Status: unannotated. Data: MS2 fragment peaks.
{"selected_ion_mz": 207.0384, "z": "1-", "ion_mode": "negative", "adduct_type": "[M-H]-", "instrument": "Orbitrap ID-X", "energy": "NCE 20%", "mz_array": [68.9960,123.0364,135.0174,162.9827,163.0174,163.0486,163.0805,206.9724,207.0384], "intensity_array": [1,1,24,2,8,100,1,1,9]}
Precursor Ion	C7H6F3N2O2-
Formula	C7H7F3N2O2
Rdbe	4
Groups	carboxylic acid; pyrazole; trifluoromethyl
Smiles	CCn1cc(C(=O)O)c(C(F)(F)F)n1
